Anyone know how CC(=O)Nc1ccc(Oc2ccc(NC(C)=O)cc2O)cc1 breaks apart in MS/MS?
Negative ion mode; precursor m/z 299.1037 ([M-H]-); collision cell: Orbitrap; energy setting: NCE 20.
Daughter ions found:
mz,intensity,formula
134.0603,62,C8H8NO-
164.0343,153,C8H6NO3-
165.0422,29,C8H7NO3-
299.1024,999,C16H15N2O4-
